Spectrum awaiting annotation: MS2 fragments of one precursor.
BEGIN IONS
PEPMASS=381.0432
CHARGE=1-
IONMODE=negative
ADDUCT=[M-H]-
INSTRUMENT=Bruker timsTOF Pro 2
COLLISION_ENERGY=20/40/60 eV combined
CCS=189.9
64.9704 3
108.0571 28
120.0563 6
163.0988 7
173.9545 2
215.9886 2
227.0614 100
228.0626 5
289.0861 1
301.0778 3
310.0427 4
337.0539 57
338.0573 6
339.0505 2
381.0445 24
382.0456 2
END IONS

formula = C15H15ClN4O4S
smiles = O=C(O)c1cc(Cl)cc(S(=O)(=O)N2CCN(c3cnccn3)CC2)c1
